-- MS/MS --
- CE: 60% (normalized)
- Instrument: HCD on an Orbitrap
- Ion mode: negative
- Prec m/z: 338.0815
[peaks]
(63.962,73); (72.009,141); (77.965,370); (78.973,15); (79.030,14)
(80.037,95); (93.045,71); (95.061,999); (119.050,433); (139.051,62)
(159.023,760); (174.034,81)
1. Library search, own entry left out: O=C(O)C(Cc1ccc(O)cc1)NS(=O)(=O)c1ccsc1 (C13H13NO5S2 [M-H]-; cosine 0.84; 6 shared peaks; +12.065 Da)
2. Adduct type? [M-H]-
3. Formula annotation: C14H17N3O5S
4. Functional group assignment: carboxylic acid; phenol; sulfonamide; benzene ring; pyrazole
5. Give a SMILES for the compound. Cn1ncc(S(=O)(=O)NC(Cc2ccc(O)cc2)C(=O)O)c1C
